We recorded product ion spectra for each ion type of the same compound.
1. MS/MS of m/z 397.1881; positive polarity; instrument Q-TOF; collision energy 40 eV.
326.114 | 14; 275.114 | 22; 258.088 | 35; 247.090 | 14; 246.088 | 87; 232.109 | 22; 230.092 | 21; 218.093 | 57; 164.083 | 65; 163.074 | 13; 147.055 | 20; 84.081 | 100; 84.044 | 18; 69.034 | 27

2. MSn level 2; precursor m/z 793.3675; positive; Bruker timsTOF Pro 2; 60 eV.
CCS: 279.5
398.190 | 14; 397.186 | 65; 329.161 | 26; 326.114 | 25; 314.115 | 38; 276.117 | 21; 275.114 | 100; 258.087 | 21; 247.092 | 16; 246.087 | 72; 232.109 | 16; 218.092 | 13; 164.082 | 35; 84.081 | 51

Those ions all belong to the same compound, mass 396.1808 from 397.1881 as [M+H]+, 396.1801 from 793.3675 as [2M+H]+.
1. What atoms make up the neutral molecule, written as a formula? C21H24N4O4
2. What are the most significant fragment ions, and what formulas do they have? from the [M+H]+ precursor, 258.088 C13H12N3O3+; 246.088 C12H12N3O3+; 218.093 C11H12N3O2+; 164.083 C8H10N3O+; 84.081 C5H10N+
3. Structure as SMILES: C1(=O)CC(C(=O)Nc2ccc(OCc3noc(C4CC4)n3)cc2)CN1CC1CC1
